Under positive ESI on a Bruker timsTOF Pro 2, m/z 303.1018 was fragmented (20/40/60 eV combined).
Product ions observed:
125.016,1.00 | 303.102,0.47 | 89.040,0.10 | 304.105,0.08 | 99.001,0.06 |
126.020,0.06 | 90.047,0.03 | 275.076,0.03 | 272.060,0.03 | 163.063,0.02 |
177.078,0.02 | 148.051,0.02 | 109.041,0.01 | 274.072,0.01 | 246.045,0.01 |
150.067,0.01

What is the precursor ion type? [M+H]+
What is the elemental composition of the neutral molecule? C15H15ClN4O
Give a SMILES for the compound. CCN(Cc1ccccc1Cl)c1ncnc2onc(C)c12
